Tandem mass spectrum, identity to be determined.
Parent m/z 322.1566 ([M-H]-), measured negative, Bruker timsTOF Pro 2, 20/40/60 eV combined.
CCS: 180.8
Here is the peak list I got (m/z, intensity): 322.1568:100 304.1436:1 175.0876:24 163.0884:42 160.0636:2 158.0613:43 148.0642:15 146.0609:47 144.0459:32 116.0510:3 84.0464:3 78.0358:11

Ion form [M-H]-; neutral M computed as 322.1566 + 1.0073 = 323.1639.
28 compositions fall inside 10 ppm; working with C19H21N3O2 (+1.5 ppm; RDBE 11).
What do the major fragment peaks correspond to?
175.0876 C10H11N2O-, loss of C9H9NO
163.0884 C9H11N2O-, loss of C10H9NO
158.0613 C10H8NO-, loss of C9H12N2O
146.0609 C9H8NO-, loss of C10H12N2O
144.0459 C9H6NO-, loss of C10H14N2O
Suggested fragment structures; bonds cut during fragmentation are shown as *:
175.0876 *CCC(=O)NC(C)c1ccncc1
163.0884 *CC(=O)NC(C)c1ccncc1
158.0613 *CC1Cc2ccccc2NC1=O
146.0609 *C1Cc2ccccc2NC1=O
ID: CC(NC(=O)CCC1Cc2ccccc2NC1=O)c1ccncc1  FORMULA: C19H21N3O2
A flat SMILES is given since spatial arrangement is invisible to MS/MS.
